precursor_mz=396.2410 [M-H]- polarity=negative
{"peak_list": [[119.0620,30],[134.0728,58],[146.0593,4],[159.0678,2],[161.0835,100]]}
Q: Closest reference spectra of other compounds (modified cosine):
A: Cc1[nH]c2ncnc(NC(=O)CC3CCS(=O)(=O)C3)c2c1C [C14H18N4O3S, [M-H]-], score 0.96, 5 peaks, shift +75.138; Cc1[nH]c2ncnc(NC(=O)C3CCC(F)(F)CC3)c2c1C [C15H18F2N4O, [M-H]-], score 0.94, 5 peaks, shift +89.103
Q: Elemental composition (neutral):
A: C22H31N5O2
Q: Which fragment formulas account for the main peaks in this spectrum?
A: 161.0835 C8H9N4-; 146.0593 C9H8NO-; 134.0728 C7H8N3-; 119.0620 C7H7N2-
Q: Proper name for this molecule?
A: 4-(2-cyclopentylacetamido)-N-{5,6-dimethyl-7H-pyrrolo[2,3-d]pyrimidin-4-yl}cyclohexane-1-carboxamide
Q: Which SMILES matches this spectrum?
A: C1(C(=O)Nc2ncnc3[nH]c(C)c(C)c23)CCC(NC(=O)CC2CCCC2)CC1
Q: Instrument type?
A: Bruker timsTOF Pro 2
Q: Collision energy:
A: 60 eV
Q: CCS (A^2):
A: 199.7
